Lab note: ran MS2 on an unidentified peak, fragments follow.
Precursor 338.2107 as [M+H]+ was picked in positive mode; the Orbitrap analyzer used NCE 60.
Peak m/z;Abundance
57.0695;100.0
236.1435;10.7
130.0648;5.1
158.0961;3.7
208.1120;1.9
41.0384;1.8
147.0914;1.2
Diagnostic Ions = 57.0695 = butyl cation
Formula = C22H27NO2
Smiles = CC(C)(C)C(=O)N1CCCC1C(O)(c1ccccc1)c1ccccc1
